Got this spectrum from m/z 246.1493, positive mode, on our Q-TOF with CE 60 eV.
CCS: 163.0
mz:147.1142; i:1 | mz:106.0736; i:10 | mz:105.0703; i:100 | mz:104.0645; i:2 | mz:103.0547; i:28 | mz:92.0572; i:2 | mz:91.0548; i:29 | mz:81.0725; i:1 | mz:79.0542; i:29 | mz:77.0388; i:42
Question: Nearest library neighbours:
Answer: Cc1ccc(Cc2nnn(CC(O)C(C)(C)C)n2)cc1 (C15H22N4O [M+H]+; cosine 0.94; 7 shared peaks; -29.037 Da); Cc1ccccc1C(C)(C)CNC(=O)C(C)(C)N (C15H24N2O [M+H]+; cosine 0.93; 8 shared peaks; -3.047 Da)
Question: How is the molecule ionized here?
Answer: [M+H-NH3]+
Question: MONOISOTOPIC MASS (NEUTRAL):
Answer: 262.1681
Question: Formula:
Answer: C15H22N2O2
Question: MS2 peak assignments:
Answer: 105.0703 C8H9+, 103.0547 C8H7+, 91.0548 C7H7+, 79.0542 C6H7+, 77.0388 C6H5+
Question: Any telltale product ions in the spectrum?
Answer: 91.0548 = benzyl/tropylium; 77.0388 = phenyl
Question: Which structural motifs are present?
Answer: amide; benzene ring
Question: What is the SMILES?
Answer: CC(C)Cc1ccc(CC(=O)N(C)CC(N)=O)cc1
